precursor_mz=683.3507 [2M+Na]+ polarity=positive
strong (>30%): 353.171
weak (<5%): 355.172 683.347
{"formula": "C16H22N6O2", "fragments": "353.171 C16H22N6NaO2+", "instrument": "Bruker timsTOF Pro 2", "collision_energy": "20/40/60 eV combined", "ccs": "240.0"}
